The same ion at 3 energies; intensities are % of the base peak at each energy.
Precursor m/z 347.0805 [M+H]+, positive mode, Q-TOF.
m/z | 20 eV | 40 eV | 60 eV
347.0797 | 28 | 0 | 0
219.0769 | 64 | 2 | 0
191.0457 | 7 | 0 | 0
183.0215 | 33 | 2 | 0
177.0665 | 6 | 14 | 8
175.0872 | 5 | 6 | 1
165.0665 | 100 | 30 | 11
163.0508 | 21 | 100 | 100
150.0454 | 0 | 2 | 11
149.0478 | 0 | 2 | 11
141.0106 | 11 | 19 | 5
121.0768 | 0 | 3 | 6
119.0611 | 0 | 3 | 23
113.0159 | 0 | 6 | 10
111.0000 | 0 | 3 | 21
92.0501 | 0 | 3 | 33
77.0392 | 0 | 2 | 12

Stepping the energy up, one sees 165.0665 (C8H9N2O2+) lose its lead to 163.0508 (C8H7N2O2+).
Exercise: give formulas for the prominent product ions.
219.0769 C11H11N2O3+, 183.0215 C9H8ClO2+, 177.0665 C9H9N2O2+, 165.0665 C8H9N2O2+, 163.0508 C8H7N2O2+, 141.0106 C7H6ClO+, 119.0611 C7H7N2+, 111.0000 C6H4Cl+
Q: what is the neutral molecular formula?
C17H15ClN2O4
Suggested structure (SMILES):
Cn1c(=O)oc2cc(NC(=O)CCOc3ccccc3Cl)ccc21
Name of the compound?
3-(2-chlorophenoxy)-N-(3-methyl-2-oxo-2,3-dihydro-1,3-benzoxazol-6-yl)propanamide
